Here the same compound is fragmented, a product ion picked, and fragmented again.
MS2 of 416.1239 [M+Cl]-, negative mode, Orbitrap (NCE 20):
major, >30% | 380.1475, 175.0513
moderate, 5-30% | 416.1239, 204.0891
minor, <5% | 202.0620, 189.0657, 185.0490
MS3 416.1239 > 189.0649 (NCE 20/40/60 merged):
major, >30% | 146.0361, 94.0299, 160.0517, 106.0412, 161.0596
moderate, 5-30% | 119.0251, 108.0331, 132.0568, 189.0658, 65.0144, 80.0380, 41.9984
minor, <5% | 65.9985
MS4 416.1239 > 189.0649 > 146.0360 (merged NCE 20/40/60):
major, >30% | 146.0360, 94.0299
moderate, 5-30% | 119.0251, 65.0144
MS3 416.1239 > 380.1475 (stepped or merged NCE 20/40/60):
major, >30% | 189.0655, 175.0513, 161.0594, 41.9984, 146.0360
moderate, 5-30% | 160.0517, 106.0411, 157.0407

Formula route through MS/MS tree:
C18H19ClN7O3- -(ClH)-> C18H18N7O3-
Q: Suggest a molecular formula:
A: C18H19N7O3
Q: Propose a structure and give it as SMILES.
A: N(Cc1cccc(C(N)=O)c1)C(=O)Nc1ccc(OC)c(-n2nnnc2C)c1
